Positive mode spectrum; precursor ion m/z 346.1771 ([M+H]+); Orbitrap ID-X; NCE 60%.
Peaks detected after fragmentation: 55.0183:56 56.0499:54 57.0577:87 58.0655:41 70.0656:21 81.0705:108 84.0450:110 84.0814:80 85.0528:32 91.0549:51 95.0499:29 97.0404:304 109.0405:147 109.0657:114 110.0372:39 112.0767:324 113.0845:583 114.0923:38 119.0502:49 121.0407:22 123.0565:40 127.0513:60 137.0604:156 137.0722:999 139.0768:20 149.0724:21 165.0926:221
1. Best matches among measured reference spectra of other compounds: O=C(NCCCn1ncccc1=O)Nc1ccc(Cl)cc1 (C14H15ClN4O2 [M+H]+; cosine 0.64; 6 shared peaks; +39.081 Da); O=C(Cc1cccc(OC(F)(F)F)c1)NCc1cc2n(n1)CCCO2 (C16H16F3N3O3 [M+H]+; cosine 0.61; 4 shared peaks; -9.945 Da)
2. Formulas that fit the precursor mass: C11H23N9O2S (+0.8 ppm), C19H19N7 (-1.1 ppm), C14H30F2NO2PS (-1.4 ppm), C9H25FN7O4P (+2.5 ppm), C18H23N3O4 (+2.8 ppm); 24 CHNOPSFCl formulas within 5 ppm
3. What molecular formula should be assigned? C18H23N3O4
4. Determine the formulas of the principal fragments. 165.0926 C10H13O2+, 137.0722 C7H9N2O+, 113.0845 C6H11NO+, 112.0767 C6H10NO+, 97.0404 C4H5N2O+
5. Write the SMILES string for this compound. CCOc1ccc(OC(C)C(=O)NCCCn2ncccc2=O)cc1
